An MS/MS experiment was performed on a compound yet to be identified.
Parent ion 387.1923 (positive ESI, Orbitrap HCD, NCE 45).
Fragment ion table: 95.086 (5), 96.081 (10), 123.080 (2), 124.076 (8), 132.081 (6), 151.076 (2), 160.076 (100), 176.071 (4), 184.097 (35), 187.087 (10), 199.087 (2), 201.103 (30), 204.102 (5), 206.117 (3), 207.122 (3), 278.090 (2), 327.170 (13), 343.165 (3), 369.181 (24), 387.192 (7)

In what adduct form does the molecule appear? [M+NH4]+
What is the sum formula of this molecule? C21H23NO5
SMILES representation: COc1cc2c(cc1O)C1(OC)Cc3ccc4c(c3C1N(C)CC2)OCO4
What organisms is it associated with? Fumaria rostellata
